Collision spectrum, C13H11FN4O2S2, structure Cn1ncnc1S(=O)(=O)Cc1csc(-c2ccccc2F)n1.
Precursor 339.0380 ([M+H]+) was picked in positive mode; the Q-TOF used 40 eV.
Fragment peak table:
192.0284	100	C10H7FNS+
121.0643	20
122.0406	16
70.9960	14
275.0772	9
96.0566	4
154.0445	4
165.0177	4
219.0396	3
110.0721	3
208.0236	2
